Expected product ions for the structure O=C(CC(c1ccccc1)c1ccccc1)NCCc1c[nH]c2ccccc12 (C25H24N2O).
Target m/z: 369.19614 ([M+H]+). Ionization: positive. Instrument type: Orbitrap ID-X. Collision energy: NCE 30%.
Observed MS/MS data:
144.08061 1.00 C10H10N+
161.10731 0.06 C10H13N2+
167.08558 0.23 C13H11+
